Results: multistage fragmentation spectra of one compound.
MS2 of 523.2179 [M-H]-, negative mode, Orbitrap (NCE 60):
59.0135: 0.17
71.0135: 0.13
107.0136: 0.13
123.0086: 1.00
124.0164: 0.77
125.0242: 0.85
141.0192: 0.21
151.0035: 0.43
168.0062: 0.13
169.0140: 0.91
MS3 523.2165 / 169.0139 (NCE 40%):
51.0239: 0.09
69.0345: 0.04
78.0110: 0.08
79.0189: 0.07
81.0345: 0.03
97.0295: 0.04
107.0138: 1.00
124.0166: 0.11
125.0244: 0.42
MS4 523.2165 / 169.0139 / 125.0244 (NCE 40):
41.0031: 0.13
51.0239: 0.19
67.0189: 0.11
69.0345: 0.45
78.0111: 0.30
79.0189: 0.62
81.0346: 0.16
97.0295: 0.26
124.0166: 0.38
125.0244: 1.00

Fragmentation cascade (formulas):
C26H35O11-, minus C19H30O6 gives C7H5O5-, minus CO2 gives C6H5O3-
Assigned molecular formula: C26H36O11
So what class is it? Fatty acyl glycosides
Top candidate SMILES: CC1=CC(=O)CC(C)(C)C1CCC(C)OC1OC(COC(=O)c2cc(O)c(O)c(O)c2)C(O)C(O)C1O
